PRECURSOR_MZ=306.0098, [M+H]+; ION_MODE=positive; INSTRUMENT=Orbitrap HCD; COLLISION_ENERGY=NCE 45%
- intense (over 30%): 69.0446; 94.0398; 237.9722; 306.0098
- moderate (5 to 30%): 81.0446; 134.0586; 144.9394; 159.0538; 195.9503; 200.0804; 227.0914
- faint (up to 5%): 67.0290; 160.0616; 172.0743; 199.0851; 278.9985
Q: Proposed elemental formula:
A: C10H8BrN7
Q: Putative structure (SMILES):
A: Nc1nc(-n2cccn2)nc(-n2cccn2)c1Br
Q: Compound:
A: Taminadenant
